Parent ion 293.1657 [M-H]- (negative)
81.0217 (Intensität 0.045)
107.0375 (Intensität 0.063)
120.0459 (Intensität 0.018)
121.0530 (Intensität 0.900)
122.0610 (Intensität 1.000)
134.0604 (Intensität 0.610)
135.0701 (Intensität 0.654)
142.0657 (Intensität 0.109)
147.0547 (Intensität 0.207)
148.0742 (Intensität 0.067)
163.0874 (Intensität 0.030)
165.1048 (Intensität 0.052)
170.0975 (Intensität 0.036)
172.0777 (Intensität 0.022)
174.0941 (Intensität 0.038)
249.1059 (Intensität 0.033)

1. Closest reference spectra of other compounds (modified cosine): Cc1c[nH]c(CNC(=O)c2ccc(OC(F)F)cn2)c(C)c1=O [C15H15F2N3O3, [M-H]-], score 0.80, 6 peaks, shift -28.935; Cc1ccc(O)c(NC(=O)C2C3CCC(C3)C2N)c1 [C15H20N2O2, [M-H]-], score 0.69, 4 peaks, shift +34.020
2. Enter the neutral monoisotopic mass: 294.1732
3. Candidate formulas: C9H20F2N8O (+0.6 ppm), C19H22N2O (-0.8 ppm), C16H23FN2O2 (-4.7 ppm), C12H27N2O4P (+7.2 ppm); 14 CHNOPSFCl formulas within 10 ppm
4. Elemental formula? C19H22N2O
5. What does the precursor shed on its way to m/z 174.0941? C8H9N
6. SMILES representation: C#CCC(NCc1ncc(C)c(OC)c1C)c1ccccc1
7. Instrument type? Bruker timsTOF Pro 2
8. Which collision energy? 60 eV
9. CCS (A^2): 197.6
